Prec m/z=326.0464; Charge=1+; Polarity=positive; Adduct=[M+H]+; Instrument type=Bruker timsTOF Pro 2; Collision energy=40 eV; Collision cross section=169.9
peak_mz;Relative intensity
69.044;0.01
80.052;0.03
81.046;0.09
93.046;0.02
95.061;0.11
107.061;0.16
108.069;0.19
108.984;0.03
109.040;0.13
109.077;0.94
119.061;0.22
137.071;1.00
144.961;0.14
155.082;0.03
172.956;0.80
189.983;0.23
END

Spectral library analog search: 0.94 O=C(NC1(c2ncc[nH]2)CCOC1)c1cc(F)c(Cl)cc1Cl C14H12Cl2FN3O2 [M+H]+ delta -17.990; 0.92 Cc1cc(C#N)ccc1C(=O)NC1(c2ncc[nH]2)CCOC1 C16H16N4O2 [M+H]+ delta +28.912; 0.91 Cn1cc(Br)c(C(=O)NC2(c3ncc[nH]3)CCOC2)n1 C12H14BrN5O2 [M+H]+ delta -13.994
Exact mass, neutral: 325.0385
Elemental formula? C14H13Cl2N3O2
Compound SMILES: O=C(NC1(c2ncc[nH]2)CCOC1)c1cccc(Cl)c1Cl
Name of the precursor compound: 2,3-dichloro-N-[3-(1H-imidazol-2-yl)oxolan-3-yl]benzamide
